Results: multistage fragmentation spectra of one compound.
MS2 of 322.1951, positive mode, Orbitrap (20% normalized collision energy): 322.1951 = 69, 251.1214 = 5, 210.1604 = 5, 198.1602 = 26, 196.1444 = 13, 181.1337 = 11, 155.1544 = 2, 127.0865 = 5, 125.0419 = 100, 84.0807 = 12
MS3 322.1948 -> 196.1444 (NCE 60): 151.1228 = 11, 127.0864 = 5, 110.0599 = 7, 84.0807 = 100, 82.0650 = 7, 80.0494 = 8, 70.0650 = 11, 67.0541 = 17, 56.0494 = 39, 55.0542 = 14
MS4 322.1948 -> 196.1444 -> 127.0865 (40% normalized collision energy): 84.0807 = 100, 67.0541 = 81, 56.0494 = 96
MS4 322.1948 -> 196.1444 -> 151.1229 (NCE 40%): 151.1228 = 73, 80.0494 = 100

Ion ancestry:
C17H28N3OS+ -(C7H10S)-> C10H18N3O+ -(C4H7N)-> C6H11N2O+
C17H28N3OS+ -(C7H10S)-> C10H18N3O+ -(CH3NO)-> C9H15N2+
{"adduct": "[M+H]+", "formula": "C17H27N3OS", "smiles": "CCc1ccc(CNC(=O)N2CCCC(N3CCCC3)C2)s1"}
